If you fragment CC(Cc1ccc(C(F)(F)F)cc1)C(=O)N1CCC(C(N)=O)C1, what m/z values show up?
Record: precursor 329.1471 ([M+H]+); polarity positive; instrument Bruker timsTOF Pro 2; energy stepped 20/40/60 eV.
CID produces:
- INTENSE (>30%): 115.087 [C5H11N2O+], 159.043 [C8H6F3+]
- MODERATE (5-30%): 86.061 [C4H8NO+], 98.061 [C5H8NO+], 109.046, 187.074 [C10H10F3+], 289.135 [C16H18FN2O2+], 309.142 [C16H19F2N2O2+], 329.148 [C16H20F3N2O2+]
- FAINT (<5%): 312.122 [C16H17F3NO2+]
CCS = 170.2
